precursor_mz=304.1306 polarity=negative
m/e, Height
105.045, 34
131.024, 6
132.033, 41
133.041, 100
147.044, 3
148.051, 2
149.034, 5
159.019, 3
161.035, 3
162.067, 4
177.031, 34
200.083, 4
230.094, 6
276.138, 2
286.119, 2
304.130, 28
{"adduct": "[M-H]-", "neutral_mass": "305.1376", "candidate_formulas": "C15H19N3O4 (+1.0 ppm), C16H15N7 (-3.3 ppm), C9H20N7O3P (+4.4 ppm), C9H21F2N3O6 (-6.4 ppm); 27 CHNOPSFCl formulas within 10 ppm", "formula": "C15H19N3O4", "fragments": "133.041 C7H5N2O-, 132.033 C7H4N2O-, 105.045 C6H5N2-", "smiles": "CC1(C)CN(C(=O)c2cc(-c3ccoc3)n[nH]2)CC(CO)O1", "instrument": "Bruker timsTOF Pro 2", "collision_energy": "40 eV", "ccs": "173.2"}
